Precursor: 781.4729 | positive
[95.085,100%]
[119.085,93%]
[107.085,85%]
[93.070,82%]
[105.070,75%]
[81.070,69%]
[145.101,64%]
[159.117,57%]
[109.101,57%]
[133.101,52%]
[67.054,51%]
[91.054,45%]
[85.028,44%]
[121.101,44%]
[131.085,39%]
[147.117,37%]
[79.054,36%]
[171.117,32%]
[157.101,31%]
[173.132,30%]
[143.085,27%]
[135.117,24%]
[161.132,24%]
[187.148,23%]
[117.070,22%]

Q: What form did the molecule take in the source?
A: [M+H-H2O]+
Q: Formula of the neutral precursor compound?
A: C42H70O14
Q: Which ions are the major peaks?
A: 119.085 C9H11+, 107.085 C8H11+, 95.085 C7H11+
Q: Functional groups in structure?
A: alcohol; glycoside; steroid-type tetracycle
Q: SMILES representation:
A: CC(=CCCC(CO)C1CCC2(C)C3CCC4C(C)(C)C(OC5OC(CO)C(O)C(O)C5O)CC(O)C45CC35CCC12C)COC1OC(CO)C(O)C(O)C1O
Q: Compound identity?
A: (24Z)-26-(Hexopyranosyloxy)-1,21-dihydroxy-9,19-cyclolanost-24-en-3-yl hexopyranoside
Q: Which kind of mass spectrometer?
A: Orbitrap ID-X
Q: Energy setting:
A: NCE 60
